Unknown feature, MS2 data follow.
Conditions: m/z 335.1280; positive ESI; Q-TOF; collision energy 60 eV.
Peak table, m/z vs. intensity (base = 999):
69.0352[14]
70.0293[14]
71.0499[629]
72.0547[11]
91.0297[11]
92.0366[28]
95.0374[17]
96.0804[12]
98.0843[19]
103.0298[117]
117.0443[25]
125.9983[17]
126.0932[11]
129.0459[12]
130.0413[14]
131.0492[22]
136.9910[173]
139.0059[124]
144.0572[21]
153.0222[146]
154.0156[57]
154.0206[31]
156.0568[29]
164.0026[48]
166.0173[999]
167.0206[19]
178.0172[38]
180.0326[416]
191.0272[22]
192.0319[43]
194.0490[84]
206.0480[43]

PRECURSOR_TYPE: [M+H]+
Neutral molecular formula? C16H19ClN4O2
Proposed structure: C1CCN(C(=O)C2CCCO2)CCN1c1ncc(C#N)cc1Cl
